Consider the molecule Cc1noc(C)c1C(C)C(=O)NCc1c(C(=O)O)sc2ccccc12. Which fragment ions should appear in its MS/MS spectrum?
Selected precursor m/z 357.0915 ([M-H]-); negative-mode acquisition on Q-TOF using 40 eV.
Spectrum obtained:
mzs = [80.051, 83.050, 106.066, 108.046, 109.029, 122.061, 124.076, 126.055, 133.011, 135.027, 151.051, 160.022, 162.038, 167.082, 187.059, 188.018, 230.065, 257.051, 313.102]
intensities = [4, 45, 23, 7, 3, 5, 56, 5, 100, 18, 7, 4, 57, 3, 6, 16, 6, 5, 27]
assignment = ["C5H6N-", "", "C7H8N-", "C6H6NO-", "", "C7H8NO-", "C7H10NO-", "", "C8H5S-", "C8H7S-", "C7H7N2O2-", "C9H6NS-", "C9H8NS-", "C8H11N2O2-", "", "C10H6NOS-", "C13H12NOS-", "", "C17H17N2O2S-"]
